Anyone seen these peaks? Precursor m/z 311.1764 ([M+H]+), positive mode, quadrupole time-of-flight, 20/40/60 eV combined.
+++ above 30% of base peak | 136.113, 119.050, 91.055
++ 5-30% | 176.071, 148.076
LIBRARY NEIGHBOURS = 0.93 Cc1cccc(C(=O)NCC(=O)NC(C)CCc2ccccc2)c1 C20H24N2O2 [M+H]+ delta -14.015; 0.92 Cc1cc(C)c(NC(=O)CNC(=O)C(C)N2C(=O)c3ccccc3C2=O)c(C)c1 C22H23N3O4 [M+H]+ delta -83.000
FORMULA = C19H22N2O2
SMILES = Cc1ccc(C(=O)NCC(=O)NCCCc2ccccc2)cc1
